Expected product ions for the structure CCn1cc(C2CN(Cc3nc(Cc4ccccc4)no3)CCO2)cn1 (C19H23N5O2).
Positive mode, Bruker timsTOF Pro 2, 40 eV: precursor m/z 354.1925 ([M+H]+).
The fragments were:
strong (>30%): 194.1299 [C10H16N3O+] 123.0926 [C7H11N2+] 109.0769 [C6H9N2+]
medium (5-30%): 176.1191 [C10H14N3+] 164.1192 [C9H14N3+] 151.0878 [C8H11N2O+] 150.1037 [C8H12N3+] 148.0883 [C8H10N3+] 139.0875 [C7H11N2O+] 138.1035 [C7H12N3+] 137.1085 [C8H13N2+] 121.0767 [C7H9N2+] 95.0614 [C5H7N2+] 91.0548 [C7H7+] 81.0454 [C4H5N2+]
